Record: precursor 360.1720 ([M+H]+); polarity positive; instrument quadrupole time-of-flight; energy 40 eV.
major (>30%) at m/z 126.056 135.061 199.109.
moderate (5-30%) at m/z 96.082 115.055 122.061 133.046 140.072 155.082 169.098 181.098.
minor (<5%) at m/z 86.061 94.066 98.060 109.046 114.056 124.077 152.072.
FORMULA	C19H22FN3O3
FRAGMENTS	155.082 C7H11N2O2+, 135.061 C9H8F+, 133.046 C9H6F+, 114.056 C5H8NO2+, 96.082 C6H10N+
SMILES	C(=O)(NC)C1CC(=O)N(C2CN(C(=O)C3(c4ccc(F)cc4)CC3)C2)C1
